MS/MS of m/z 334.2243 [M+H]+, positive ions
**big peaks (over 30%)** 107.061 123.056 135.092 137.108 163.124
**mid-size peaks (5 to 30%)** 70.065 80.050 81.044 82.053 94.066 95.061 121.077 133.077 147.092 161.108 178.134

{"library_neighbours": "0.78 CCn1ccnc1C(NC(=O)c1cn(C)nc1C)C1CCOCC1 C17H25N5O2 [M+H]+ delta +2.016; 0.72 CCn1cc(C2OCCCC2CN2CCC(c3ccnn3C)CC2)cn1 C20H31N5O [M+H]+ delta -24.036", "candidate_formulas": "C17H27N5O2 (+1.6 ppm), C12H28ClN9 (+4.2 ppm), C14H31N5O2S (-8.5 ppm); 13 CHNOPSFCl formulas within 10 ppm", "formula": "C17H27N5O2", "fragments": "163.124 C10H15N2+; 137.108 C8H13N2+; 135.092 C8H11N2+; 123.056 C6H7N2O+; 107.061 C6H7N2+", "groups": "amide, tertiary amine, piperidine, pyrazole", "smiles": "Cn1nccc1C1CCN(CC(=O)N2CCCC(C(N)=O)C2)CC1", "name": "1-{2-[4-(1-methyl-1H-pyrazol-5-yl)piperidin-1-yl]acetyl}piperidine-3-carboxamide", "instrument": "Bruker timsTOF Pro 2", "collision_energy": "60 eV", "ccs": "185.4"}
